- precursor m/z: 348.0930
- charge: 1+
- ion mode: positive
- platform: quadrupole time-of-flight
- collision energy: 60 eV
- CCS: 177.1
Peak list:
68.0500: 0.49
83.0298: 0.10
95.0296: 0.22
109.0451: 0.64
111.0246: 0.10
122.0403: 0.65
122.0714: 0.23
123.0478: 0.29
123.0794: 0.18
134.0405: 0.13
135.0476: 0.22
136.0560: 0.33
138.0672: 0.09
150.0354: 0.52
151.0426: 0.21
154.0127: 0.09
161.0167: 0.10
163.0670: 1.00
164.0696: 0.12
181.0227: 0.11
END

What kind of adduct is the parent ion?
[M+H]+
Molecular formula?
C15H14FN5O2S
Contained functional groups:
benzene ring; imidazole; aryl fluoride
Give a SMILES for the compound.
O=S(=O)(Cc1nc(C2CC2)n[nH]1)c1nccn1-c1cccc(F)c1
Structure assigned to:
3-cyclopropyl-5-({[1-(3-fluorophenyl)-1H-imidazol-2-yl]sulfonyl}methyl)-1H-1,2,4-triazole
